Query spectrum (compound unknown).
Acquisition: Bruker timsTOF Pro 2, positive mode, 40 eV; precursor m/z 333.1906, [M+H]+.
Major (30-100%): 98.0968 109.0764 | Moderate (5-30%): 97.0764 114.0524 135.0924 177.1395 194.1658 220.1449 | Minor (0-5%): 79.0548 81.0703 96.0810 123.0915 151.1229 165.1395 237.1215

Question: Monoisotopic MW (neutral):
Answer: 332.1824
Question: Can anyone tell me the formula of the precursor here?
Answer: C15H24F3N4O+
Question: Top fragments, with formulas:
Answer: 220.1449 C12H18N3O+; 109.0764 C6H9N2+; 98.0968 C6H12N+
Question: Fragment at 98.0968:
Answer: C6H12N+
Question: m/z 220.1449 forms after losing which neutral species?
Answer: C3H6F3N
Question: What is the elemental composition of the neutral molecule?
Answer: C15H23F3N4O
Question: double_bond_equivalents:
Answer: 5
Question: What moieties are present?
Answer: urea; pyrazole; trifluoromethyl
Question: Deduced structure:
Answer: Cc1n[nH]c(C)c1C1CCCCCN1C(=O)NCCC(F)(F)F
